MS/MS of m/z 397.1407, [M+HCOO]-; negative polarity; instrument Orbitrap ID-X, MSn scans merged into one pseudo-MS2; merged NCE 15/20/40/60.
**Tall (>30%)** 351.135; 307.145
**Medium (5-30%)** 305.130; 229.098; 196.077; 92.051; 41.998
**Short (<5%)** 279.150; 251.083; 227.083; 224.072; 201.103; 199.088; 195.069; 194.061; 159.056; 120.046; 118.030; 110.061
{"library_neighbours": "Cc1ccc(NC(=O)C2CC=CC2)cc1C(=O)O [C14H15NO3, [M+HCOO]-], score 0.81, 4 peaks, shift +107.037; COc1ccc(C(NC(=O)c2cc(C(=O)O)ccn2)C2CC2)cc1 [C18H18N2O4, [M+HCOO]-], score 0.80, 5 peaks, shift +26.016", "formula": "C20H20N2O4", "fragments": "351.135 C20H19N2O4-, 307.145 C19H19N2O2-, 305.130 C19H17N2O2-", "neutral_losses": "CH2O2 (formic acid from the adduct) to 351.135", "smiles": "O=C(O)c1cccc(C(=O)Nc2cccc(C(=O)N3CCCCC3)c2)c1"}
